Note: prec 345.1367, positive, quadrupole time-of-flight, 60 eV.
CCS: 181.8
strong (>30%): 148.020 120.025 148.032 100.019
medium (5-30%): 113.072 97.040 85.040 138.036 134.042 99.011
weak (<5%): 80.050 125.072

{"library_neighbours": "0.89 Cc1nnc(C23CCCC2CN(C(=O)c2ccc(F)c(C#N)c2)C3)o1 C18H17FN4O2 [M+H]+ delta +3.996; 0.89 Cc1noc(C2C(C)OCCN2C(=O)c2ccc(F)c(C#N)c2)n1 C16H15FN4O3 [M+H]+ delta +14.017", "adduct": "[M+H]+", "neutral_mass": "344.1285", "formula": "C17H17FN4O3", "fragments": "148.020 C8H3FNO+, 138.036 C7H5FNO+, 134.042 C8H5FN+, 120.025 C7H3FN+, 113.072 C5H9N2O+, 85.040 C3H5N2O+", "smiles": "CCn1cc(OC2COCC2NC(=O)c2ccc(F)c(C#N)c2)cn1"}
